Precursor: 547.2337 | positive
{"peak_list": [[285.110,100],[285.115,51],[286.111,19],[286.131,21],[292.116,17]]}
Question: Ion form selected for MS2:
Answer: [2M+Na]+
Question: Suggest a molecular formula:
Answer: C13H15FN4O
Question: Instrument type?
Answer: Bruker timsTOF Pro 2
Question: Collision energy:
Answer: 40 eV
Question: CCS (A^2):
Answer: 245.5
